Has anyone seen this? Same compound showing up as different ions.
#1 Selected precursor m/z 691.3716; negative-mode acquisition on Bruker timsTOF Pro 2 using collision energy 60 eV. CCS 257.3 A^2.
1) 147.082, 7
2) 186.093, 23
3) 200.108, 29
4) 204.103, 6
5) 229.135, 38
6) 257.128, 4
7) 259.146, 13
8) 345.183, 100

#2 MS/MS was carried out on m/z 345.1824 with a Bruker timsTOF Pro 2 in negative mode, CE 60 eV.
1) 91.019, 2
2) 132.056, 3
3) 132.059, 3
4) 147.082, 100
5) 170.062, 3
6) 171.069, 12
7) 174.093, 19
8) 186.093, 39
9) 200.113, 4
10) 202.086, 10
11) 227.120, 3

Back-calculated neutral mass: 346.1894 from 691.3716 as [2M-H]-; 346.1897 from 345.1824 as [M-H]-.
- Which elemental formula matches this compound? C19H26N2O4
- Annotate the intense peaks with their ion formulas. from the [M-H]- precursor, 186.093 C12H12NO-; 174.093 C11H12NO-; 171.069 C11H9NO-; 147.082 C10H11O-; 132.059 C9H8O-
- Give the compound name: 3-[4-(3,3-dimethyl-2,3-dihydro-1-benzofuran-7-carbonyl)piperazin-1-yl]butanoic acid
- Annotated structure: CC(CC(=O)O)N1CCN(C(=O)c2cccc3c2OCC3(C)C)CC1
